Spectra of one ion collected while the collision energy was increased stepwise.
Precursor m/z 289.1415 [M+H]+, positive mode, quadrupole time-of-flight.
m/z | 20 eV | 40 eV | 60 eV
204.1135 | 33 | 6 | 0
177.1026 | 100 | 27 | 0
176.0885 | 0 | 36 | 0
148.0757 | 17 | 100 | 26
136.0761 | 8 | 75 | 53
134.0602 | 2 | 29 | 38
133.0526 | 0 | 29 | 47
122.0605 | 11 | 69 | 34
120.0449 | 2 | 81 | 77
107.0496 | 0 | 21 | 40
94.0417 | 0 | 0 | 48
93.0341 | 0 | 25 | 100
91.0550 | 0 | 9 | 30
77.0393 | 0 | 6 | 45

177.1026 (C10H13N2O+) is most intense at low collision energy but is overtaken by 93.0341 (C6H5O+) at high collision energy.
1. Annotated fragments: 177.1026 C10H13N2O+; 148.0757 C9H10NO+; 136.0761 C8H10NO+; 134.0602 C8H8NO+; 122.0605 C7H8NO+; 120.0449 C7H6NO+; 107.0496 C7H7O+; 93.0341 C6H5O+
2. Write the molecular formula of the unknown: C13H16N6O2
3. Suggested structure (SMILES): O=C(Cn1cnnn1)N1CCN(c2cccc(O)c2)CC1
